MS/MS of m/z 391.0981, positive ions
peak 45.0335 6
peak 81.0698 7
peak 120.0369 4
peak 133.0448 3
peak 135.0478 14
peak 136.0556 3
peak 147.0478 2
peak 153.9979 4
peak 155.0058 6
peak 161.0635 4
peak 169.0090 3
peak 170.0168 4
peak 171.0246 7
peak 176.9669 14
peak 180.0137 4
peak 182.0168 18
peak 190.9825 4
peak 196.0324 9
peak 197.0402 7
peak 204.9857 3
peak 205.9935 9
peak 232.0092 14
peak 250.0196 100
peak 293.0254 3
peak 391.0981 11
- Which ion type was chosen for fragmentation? [M+H]+
- Which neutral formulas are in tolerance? C17H21Cl2FN2O3 (-1.3 ppm), C11H22Cl2FN6O2P (+1.4 ppm), C14H24ClFO7S (-1.8 ppm), C26H15ClN2 (-4.0 ppm), C13H21F2O9P (+4.4 ppm); 92 CHNOPSFCl formulas within 5 ppm
- Which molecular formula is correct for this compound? C17H21Cl2FN2O3
- Elemental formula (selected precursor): C17H22Cl2FN2O3+
- Structure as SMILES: O=C(NC1CCC(O)CC1)N1CCOC(c2cc(F)c(Cl)cc2Cl)C1
- Instrument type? Orbitrap ID-X, MSn scans merged into one pseudo-MS2
- Which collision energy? stepped or merged NCE 20/30/40/60
